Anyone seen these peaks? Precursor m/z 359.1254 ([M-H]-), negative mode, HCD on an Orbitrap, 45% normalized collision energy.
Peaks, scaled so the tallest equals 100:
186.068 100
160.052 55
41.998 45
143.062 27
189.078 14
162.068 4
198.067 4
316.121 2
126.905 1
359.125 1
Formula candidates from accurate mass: C14H17ClN10 (+0.2 ppm), C19H24N2OS2 (-0.9 ppm), C19H16N6O2 (-2.2 ppm), C13H21ClN6O4 (+3.9 ppm), C14H19F3N6S (-4.8 ppm); 47 CHNOPSFCl formulas within 5 ppm. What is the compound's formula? C19H16N6O2. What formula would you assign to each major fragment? 189.078 C9H9N4O-; 186.068 C10H8N3O-; 160.052 C8H6N3O-; 143.062 C9H7N2-; 41.998 CNO-. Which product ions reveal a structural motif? 41.998 = cyanate. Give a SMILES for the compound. O=C(c1cc(-c2ccccc2)n[nH]1)N1CCc2nc3cc[nH]n3c(=O)c2C1.
